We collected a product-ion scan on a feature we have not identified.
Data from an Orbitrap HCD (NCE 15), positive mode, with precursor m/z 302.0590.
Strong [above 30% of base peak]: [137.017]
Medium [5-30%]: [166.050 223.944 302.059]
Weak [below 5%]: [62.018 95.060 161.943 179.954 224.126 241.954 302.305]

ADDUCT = [M+H]+
NEUTRAL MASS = 301.0521
FRAGMENTS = 166.050 C8H8NO3+, 137.017 C6H5N2S+
FORMULA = C14H11N3O3S
RDBE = 11
SMILES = O=C(NC(=S)Nc1cccnc1)c1ccc2c(c1)OCO2
